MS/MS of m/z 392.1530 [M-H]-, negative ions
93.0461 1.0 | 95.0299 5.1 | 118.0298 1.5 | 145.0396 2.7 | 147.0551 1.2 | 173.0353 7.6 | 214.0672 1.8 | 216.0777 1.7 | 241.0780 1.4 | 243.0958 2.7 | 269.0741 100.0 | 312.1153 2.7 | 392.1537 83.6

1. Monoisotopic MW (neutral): 393.1601
2. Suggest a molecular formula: C21H20FN5O2
3. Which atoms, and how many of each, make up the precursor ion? C21H19FN5O2-
4. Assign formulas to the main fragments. 269.0741 C15H10FN2O2-; 173.0353 C9H5N2O2-; 95.0299 C6H4F-
5. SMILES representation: O=C(Nc1cccc(CNC(=O)N2CCn3cncc3C2)c1)c1cccc(F)c1
6. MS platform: Bruker timsTOF Pro 2
7. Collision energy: stepped 20/40/60 eV
8. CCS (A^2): 195.1
